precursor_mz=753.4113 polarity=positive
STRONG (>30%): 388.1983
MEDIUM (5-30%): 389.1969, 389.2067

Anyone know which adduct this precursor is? [2M+Na]+
Neutral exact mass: 365.2103
Which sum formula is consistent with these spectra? C22H27N3O2
Calculate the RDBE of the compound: 11
MS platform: Bruker timsTOF Pro 2
Collision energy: 60 eV
CCS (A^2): 285.1
